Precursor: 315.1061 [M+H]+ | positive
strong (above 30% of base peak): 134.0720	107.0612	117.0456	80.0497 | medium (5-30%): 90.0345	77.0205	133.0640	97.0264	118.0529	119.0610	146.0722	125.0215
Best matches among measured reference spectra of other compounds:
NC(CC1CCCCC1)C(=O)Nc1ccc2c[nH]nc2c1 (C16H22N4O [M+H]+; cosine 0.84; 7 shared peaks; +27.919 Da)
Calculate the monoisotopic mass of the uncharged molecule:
314.0991
Which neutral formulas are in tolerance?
C15H19FO4S (0.0 ppm), C13H13F3N4O2 (-0.8 ppm), C9H19ClN4O6 (-1.6 ppm), C13H16F2N4OS (-7.8 ppm); 54 CHNOPSFCl formulas within 10 ppm
Formula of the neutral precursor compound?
C13H13F3N4O2
Composition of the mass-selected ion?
C13H14F3N4O2+
Fragmentation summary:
125.0215 C4H4F3O+; 118.0529 C7H6N2+; 97.0264 C3H4F3+; 77.0205 C3H3F2+
Give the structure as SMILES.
O=C(CCC(F)(F)F)NCC(=O)Nc1ccc2c[nH]nc2c1
MS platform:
Bruker timsTOF Pro 2
Collision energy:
60 eV
CCS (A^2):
173.4
